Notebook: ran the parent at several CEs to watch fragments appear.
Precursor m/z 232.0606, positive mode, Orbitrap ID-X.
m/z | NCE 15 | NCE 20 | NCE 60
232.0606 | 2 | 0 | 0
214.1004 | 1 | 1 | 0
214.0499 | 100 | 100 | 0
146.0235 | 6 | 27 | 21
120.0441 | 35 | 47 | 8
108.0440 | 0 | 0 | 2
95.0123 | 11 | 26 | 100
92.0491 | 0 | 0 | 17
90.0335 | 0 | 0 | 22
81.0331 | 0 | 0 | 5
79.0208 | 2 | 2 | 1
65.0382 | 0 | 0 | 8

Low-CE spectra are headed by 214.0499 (C12H8NO3+); high-CE spectra are headed by 95.0123 (C5H3O2+).
Selected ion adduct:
[M+H]+
Q: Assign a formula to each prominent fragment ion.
214.0499 C12H8NO3+, 146.0235 C8H4NO2+, 120.0441 C7H6NO+, 95.0123 C5H3O2+, 92.0491 C6H6N+, 90.0335 C6H4N+
Composition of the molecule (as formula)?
C12H9NO4
Compound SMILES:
O=C(Nc1ccccc1C(=O)O)c1ccco1
Proposed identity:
2-(furan-2-amido)benzoic acid
